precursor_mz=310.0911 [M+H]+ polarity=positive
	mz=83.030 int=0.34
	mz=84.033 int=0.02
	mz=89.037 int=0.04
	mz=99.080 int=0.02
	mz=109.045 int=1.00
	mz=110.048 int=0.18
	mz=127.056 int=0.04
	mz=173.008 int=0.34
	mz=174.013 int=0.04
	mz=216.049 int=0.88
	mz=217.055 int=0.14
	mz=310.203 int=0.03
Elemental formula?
C15H16FNO3S
MS2 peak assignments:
216.049 C9H11FNO2S+, 173.008 C7H6FO2S+, 109.045 C7H6F+
What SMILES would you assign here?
Cc1ccc(F)cc1S(=O)(=O)NCCOc1ccccc1
Instrument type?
Bruker timsTOF Pro 2
Which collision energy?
20/40/60 eV combined
CCS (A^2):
176.1
